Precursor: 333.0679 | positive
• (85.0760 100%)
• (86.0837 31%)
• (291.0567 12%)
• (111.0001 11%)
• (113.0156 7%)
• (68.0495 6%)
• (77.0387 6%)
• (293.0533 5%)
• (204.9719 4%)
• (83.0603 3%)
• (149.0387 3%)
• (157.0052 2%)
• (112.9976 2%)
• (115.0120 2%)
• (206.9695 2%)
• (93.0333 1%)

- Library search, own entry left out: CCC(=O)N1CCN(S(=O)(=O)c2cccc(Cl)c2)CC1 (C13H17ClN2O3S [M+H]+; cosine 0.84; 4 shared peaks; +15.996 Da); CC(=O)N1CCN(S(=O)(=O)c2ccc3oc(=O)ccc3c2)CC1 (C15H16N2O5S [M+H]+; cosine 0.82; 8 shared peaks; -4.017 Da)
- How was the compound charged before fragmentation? [M+H]+
- What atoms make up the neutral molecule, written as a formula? C13H17ClN2O4S
- Interpreted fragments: 291.0567 C11H16ClN2O3S+; 204.9719 C7H6ClO3S+; 113.0156 C6H6Cl+; 111.0001 C6H4Cl+; 86.0837 C4H10N2+; 85.0760 C4H9N2+; 77.0387 C6H5+; 68.0495 C4H6N+
- Are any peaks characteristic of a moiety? 77.0387 = phenyl
- What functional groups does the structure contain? amide, methoxy, sulfonamide, benzene ring, piperazine, aryl chloride
- Tentative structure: COc1ccc(Cl)cc1S(=O)(=O)N1CCN(C(C)=O)CC1
- Which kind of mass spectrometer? Bruker timsTOF Pro 2
- Which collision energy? 40 eV
- Collision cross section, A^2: 172.2
